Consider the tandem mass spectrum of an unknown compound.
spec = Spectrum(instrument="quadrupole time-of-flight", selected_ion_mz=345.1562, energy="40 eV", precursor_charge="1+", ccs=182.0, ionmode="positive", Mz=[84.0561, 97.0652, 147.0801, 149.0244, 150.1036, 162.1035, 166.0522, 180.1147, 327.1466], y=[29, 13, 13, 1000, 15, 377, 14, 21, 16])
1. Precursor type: [M+H]+
2. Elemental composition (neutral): C17H20N4O4
3. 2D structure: Cn1cnnc1C1CC(O)C(CNC(=O)c2cccc3c2OCO3)C1
